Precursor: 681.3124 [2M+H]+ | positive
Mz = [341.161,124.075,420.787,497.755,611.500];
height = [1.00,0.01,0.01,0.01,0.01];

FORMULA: C18H20N4O3
PRECURSOR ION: C36H41N8O6+
GROUPS: amide, benzene ring, pyridine, morpholine
SMILES: NC(=O)c1ccc(CNC(=O)c2cncc(N3CCOCC3)c2)cc1
NAME: N-[(4-carbamoylphenyl)methyl]-5-(morpholin-4-yl)pyridine-3-carboxamide
INSTRUMENT: Bruker timsTOF Pro 2
COLLISION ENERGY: 20 eV
CCS: 252.3
